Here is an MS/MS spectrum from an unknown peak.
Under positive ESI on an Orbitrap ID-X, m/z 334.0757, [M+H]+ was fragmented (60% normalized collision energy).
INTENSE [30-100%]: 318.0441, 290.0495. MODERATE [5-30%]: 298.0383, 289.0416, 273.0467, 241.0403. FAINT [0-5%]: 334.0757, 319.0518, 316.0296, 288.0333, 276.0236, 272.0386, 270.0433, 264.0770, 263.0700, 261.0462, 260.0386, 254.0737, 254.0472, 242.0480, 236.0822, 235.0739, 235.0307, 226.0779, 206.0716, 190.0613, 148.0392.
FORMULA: C16H13ClFN3O2
GROUPS: methoxy; aniline nitrogen; benzene ring; pyrimidine; aryl fluoride; aryl chloride
SMILES: COc1cc2ncnc(Nc3ccc(Cl)cc3F)c2cc1OC
